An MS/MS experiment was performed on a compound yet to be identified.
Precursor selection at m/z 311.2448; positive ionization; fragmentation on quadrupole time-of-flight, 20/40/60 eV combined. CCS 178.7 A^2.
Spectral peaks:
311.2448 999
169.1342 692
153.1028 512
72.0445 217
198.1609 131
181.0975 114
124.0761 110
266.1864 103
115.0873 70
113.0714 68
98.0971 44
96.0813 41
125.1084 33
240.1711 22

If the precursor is [M+H]+, then M = 311.2448 - 1.0073 = 310.2375 Da.
Within 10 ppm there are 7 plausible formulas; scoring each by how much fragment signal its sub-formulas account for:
C9H30N10S -0.1 ppm, 13%
C16H30N4O2 +2.1 ppm, 100%
C9H27FN10O +7.1 ppm, 26%
Taking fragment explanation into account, C16H30N4O2 ranks highest (+2.1 ppm; RDBE 4).
Annotated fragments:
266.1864 C14H24N3O2+, loss of dimethylamine or ethylamine (C2H7N)
198.1609 C10H20N3O+, loss of C6H11NO
181.0975 C9H13N2O2+, loss of C7H18N2
169.1342 C9H17N2O+, loss of C7H14N2O
153.1028 C8H13N2O+, loss of C8H18N2O
124.0761 C7H10NO+, loss of C9H21N3O
72.0445 C3H6NO+, loss of C13H25N3O
Verdict: CN(C)C(=O)N1CCN(CC(=O)N2CCCCC2)C(C)(C)C1 (formula C16H30N4O2).
